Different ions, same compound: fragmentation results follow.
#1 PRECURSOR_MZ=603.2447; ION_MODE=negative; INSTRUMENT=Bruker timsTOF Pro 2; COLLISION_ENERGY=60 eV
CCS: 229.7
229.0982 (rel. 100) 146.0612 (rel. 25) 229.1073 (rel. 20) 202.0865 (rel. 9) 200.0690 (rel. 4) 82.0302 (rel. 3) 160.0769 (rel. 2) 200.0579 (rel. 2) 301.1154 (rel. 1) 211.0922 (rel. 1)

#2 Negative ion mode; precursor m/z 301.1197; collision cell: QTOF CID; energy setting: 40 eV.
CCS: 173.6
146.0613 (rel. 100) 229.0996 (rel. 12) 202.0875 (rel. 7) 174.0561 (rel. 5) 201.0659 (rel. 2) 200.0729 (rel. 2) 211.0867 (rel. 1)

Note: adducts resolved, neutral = 302.1260 from 603.2447 as [2M-H]-; 302.1270 from 301.1197 as [M-H]-.
{"formula": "C16H18N2O4", "fragments": "from the [M-H]- precursor, 229.0996 C13H13N2O2-; 202.0875 C12H12NO2-; 174.0561 C10H8NO2-; 146.0613 C9H8NO-", "smiles": "O=C(O)CCN(C(=O)c1ccc2c(c1)CCC(=O)N2)C1CC1"}
